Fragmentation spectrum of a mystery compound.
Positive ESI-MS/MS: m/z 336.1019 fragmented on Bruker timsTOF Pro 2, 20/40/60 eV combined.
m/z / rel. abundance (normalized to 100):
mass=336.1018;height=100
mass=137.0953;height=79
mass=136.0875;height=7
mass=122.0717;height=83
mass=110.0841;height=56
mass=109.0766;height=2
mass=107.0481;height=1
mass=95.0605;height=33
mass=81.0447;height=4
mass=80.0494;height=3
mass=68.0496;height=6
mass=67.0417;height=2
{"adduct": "[M+H]+", "formula": "C15H17N3O4S", "smiles": "COC(=O)c1ccc(S(=O)(=O)Nc2ccc(N(C)C)nc2)cc1"}
